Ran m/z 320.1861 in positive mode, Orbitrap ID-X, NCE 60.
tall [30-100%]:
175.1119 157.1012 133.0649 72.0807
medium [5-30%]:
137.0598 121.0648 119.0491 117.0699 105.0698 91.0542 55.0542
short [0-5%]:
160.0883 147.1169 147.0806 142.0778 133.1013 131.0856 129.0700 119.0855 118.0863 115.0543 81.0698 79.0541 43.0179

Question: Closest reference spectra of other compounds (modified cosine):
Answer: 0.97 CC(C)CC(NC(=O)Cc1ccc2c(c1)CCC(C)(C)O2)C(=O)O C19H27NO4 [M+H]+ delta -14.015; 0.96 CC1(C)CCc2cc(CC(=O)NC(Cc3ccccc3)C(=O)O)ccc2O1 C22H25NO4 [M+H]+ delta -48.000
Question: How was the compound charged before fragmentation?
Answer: [M+H]+
Question: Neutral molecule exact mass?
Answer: 319.1784
Question: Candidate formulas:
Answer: C18H25NO4 (+1.5 ppm), C11H22F5N5 (-2.2 ppm), C16H30FNS2 (-4.8 ppm); 10 CHNOPSFCl formulas within 5 ppm
Question: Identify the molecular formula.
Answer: C18H25NO4
Question: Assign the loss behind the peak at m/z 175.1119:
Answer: C6H11NO3
Question: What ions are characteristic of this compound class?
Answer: 91.0542 = benzyl/tropylium, 72.0807 = valine immonium
Question: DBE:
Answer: 7
Question: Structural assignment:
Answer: CC(C)C(NC(=O)Cc1ccc2c(c1)CCC(C)(C)O2)C(=O)O
